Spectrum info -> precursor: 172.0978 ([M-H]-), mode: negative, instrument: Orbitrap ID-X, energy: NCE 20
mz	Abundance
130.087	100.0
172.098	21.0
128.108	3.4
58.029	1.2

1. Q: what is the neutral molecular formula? C8H15NO3
2. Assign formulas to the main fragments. 130.087 C6H12NO2-, 128.108 C7H14NO-
3. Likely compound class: Carboxylic acids and derivatives / Amino acids, peptides, and analogues
4. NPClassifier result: Amino acids and Peptides / Small peptides / Dipeptides
5. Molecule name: N-Acetyl-L-leucine
6. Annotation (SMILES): CC(=O)NC(CC(C)C)C(=O)O
7. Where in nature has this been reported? Phaseolus vulgaris, Mus musculus
